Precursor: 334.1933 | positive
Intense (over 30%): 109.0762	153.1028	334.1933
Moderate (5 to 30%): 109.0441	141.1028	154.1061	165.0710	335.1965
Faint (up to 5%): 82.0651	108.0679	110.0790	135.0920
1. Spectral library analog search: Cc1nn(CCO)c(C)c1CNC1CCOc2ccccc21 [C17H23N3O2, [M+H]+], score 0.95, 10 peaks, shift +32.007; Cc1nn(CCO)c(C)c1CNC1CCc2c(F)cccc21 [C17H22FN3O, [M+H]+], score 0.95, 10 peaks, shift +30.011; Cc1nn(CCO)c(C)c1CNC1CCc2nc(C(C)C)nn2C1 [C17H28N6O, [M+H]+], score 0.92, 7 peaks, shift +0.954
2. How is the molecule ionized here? [M+H]+
3. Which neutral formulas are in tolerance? C18H24FN3O2 (+2.3 ppm), C13H24F5N3O (+6.2 ppm), C13H27N5O3S (+7.7 ppm); 28 CHNOPSFCl formulas within 10 ppm
4. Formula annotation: C18H24FN3O2
5. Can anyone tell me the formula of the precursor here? C18H25FN3O2+
6. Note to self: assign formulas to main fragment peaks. 165.0710 C10H10FO+, 153.1028 C8H13N2O+, 109.0762 C6H9N2+
7. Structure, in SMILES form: Cc1nn(CCO)c(C)c1CNC1CCCOc2ccc(F)cc21
8. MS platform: Bruker timsTOF Pro 2
9. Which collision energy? stepped 20/40/60 eV
10. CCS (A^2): 173.2
